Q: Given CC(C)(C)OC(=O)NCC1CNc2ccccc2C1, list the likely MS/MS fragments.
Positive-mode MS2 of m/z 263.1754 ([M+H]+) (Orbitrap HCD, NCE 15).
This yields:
mz <- c(207.1129, 163.1230, 146.0964, 263.1756)
intensity <- c(100, 32, 9, 3)
